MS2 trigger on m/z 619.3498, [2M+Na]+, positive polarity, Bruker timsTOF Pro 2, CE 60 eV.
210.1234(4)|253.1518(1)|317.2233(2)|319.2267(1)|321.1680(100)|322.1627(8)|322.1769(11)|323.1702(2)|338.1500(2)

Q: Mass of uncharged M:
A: 298.1794
Q: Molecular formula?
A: C17H22N4O
Q: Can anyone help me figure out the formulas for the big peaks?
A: 321.1680 C17H22N4NaO+
